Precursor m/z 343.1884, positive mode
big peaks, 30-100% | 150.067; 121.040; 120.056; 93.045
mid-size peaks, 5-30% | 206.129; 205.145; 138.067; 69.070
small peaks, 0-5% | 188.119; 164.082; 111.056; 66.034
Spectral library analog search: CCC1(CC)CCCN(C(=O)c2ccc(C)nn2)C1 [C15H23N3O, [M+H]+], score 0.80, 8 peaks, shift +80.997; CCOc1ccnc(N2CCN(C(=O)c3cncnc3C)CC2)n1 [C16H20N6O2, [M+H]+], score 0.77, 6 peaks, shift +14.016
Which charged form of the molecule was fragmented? [M+H]+
What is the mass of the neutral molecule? 342.1804
Molecular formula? C17H22N6O2
Peak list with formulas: 150.067 C7H8N3O+, 138.067 C6H8N3O+, 121.040 C6H5N2O+, 120.056 C6H6N3+, 93.045 C5H5N2+
Inferred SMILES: Cc1cnc(C(=O)NCC(NC(=O)c2cnc(C)cn2)C(C)C)cn1
Which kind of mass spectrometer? Bruker timsTOF Pro 2
CE: 40 eV
CCS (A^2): 185.8
